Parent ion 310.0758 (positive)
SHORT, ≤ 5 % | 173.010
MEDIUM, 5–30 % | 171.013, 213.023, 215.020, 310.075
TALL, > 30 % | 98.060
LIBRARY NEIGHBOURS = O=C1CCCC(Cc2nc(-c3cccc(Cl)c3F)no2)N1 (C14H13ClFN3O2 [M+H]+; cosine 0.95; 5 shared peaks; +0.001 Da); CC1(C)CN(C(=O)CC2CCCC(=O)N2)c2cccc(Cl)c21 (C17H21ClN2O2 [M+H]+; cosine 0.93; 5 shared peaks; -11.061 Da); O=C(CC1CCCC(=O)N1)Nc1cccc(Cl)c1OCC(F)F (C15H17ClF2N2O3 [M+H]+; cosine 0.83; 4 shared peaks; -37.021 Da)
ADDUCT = [M+H]+
CANDIDATE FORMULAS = C14H13ClFN3O2 (+1.6 ppm), C9H18F3NO3S2 (+1.6 ppm), C8H15ClF3N3O4 (-5.8 ppm), C11H13F2NO7 (+8.1 ppm), C7H18ClFN3O5P (+9.3 ppm); 59 CHNOPSFCl formulas within 10 ppm
FORMULA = C14H13ClFN3O2
FRAGMENTS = 213.023 C9H7ClFN2O+, 171.013 C7H5ClFN2+, 98.060 C5H8NO+
GROUPS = lactam, benzene ring, aryl fluoride, aryl chloride
SMILES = O=C1CCCC(Cc2nc(-c3ccc(Cl)cc3F)no2)N1
INSTRUMENT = Bruker timsTOF Pro 2
COLLISION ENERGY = 20 eV
CCS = 169.8
